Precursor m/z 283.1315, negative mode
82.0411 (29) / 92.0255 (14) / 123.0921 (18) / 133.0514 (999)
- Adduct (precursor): [M-H]-
- So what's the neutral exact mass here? 284.1386
- Which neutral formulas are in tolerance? C14H16N6O (+0.8 ppm), C11H17FN6O2 (-3.3 ppm), C10H24N2O5S (-6.4 ppm), C18H20O3 (-8.7 ppm); 25 CHNOPSFCl formulas within 10 ppm
- Formula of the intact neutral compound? C14H16N6O
- Label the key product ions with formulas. 133.0514 C6H5N4-
- Give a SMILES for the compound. CC(C)(C)c1cc(C(=O)Nc2ccnc3ccnn23)[nH]n1
- MS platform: Bruker timsTOF Pro 2
- Collision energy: 40 eV
- Collision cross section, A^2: 172.2
